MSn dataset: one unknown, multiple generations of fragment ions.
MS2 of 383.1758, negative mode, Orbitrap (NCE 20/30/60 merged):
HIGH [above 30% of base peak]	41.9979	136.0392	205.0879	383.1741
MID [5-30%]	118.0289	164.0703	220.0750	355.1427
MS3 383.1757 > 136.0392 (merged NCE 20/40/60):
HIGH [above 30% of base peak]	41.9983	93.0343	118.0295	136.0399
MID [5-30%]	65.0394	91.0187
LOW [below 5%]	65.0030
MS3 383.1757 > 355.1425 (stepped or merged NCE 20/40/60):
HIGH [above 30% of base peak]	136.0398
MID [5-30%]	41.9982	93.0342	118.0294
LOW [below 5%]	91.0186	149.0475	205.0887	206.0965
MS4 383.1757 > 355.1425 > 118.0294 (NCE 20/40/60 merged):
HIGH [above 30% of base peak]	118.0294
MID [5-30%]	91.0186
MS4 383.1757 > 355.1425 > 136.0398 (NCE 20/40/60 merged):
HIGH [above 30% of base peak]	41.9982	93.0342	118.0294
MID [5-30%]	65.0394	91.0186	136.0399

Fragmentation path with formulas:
C25H23N2O2- -(C2H4)-> C23H19N2O2- -(C16H15NO)-> C7H4NO-
C25H23N2O2- -(C2H4)-> C23H19N2O2- -(C16H13N)-> C7H6NO2-
adduct: [M-H]-
formula: C25H24N2O2
name: 2-ethoxy-N-[2-(1H-indol-3-yl)-2-phenylethyl]benzamide
smiles: CCOc1ccccc1C(=O)NCC(c1ccccc1)c1c[nH]c2ccccc12
